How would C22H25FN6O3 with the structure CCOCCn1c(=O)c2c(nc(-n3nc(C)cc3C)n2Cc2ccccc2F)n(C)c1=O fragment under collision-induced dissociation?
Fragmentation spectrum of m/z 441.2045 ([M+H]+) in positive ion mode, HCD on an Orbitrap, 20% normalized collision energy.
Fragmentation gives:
**Big peaks, above 30% of base peak** 287.1252; 395.1626
**Mid-size peaks, 5-30%** 109.0445; 441.2041
**Small peaks, below 5%** 136.0555; 298.1462; 326.1408; 331.1509
